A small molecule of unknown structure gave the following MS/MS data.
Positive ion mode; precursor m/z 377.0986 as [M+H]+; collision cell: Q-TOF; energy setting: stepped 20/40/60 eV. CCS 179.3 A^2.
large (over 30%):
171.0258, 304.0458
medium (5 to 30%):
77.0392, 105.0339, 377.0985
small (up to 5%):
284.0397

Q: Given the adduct [M+H]+, what is the neutral mass? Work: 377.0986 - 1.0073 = 376.0913 Da.
Taking C15H18F2N2O5S from the 154 candidates at 10 ppm (+2.3 ppm error, RDBE 7).
Diagnostic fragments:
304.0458 C12H12F2NO4S+, loss of C3H7NO
105.0339 C7H5O+, loss of C8H14F2N2O4S
Assigned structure CNC(=O)CC1CS(=O)(=O)CCN1Cc1cccc2c1OC(F)(F)O2; molecular formula C15H18F2N2O5S.
